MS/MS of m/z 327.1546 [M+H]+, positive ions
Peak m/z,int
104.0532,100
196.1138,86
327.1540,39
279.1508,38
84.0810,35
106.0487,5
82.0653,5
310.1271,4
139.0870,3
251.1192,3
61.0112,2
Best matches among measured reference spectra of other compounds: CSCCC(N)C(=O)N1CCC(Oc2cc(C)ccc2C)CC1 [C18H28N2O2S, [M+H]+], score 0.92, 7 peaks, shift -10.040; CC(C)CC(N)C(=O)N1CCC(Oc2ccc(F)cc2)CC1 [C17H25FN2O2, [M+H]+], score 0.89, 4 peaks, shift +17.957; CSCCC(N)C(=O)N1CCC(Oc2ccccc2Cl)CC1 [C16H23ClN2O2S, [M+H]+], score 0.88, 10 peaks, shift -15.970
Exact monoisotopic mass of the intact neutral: 326.1464
Formula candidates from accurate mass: C24H19F (+0.8 ppm), C16H23FN2O2S (+2.7 ppm), C11H19ClN10 (-2.9 ppm), C13H27O7P (-6.5 ppm), C11H26N4O3S2 (+8.3 ppm); 44 CHNOPSFCl formulas within 10 ppm
Which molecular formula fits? C16H23FN2O2S
Which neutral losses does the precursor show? H3N (ammonia) to 310.1271, CH4S (methanethiol) to 279.1508
Motif-indicating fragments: 84.0810 = tetrahydropyridinium (piperidine type)
Q: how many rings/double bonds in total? 6
Proper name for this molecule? 2-amino-1-[4-(4-fluorophenoxy)piperidin-1-yl]-4-(methylsulfanyl)butan-1-one
Report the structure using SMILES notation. CSCCC(N)C(=O)N1CCC(Oc2ccc(F)cc2)CC1
Instrument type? Bruker timsTOF Pro 2
CE: 20/40/60 eV combined
Collision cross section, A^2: 184.7
